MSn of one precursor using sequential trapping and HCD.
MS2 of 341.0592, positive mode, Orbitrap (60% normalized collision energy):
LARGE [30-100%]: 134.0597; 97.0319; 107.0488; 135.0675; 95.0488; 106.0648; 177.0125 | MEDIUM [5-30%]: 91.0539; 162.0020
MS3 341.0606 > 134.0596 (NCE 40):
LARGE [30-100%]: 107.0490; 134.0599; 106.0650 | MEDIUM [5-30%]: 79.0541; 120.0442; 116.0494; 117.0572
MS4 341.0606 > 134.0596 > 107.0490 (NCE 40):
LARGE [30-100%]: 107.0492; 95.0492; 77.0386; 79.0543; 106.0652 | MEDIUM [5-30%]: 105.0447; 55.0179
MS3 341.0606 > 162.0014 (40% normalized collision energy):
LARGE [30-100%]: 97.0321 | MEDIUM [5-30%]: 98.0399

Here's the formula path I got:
C14H14FN2O5S+ -(C6H6FNO4S)-> C8H8NO+ -(CHN)-> C7H7O+
C14H14FN2O5S+ -(C9H9NO3)-> C5H5FNO2S+
Adduct: [M+H]+
Formula: C14H13FN2O5S
Smiles: O=C(O)C(Cc1ccc(O)cc1)NS(=O)(=O)c1cncc(F)c1
